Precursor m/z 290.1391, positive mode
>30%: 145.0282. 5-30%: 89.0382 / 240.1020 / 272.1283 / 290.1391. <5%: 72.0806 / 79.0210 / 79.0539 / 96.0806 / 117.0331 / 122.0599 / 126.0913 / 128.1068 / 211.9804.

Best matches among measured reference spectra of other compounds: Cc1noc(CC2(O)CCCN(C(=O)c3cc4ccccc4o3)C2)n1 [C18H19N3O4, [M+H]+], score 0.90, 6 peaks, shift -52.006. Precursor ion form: [M+H]+. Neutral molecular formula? C16H19NO4. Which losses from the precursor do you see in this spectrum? H2O (water) to 272.1283. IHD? 8. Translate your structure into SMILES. c1ccc2c(C(=O)N3CCC(O)(COC)CC3)coc2c1. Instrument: Orbitrap ID-X. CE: stepped or merged NCE 20/30/60.
